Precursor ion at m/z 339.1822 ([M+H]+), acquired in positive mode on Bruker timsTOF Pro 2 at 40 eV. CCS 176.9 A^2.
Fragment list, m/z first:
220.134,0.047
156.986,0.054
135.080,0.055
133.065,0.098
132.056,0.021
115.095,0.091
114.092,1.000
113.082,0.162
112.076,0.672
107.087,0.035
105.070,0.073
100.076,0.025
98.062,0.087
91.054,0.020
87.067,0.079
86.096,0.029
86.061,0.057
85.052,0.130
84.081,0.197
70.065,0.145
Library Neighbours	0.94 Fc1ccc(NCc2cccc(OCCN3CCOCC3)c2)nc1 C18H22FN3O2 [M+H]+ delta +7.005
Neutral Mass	338.1743
Candidate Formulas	C16H31FO2S2 (-0.1 ppm), C19H22N4O2 (+1.9 ppm), C19H30OS2 (+3.3 ppm), C16H26ClF3N2 (+3.7 ppm); 39 CHNOPSFCl formulas within 10 ppm
Formula	C19H22N4O2
Groups	tertiary amine; nitrile; benzene ring; pyridine; morpholine
Smiles	N#Cc1ccnc(NCc2cccc(OCCN3CCOCC3)c2)c1
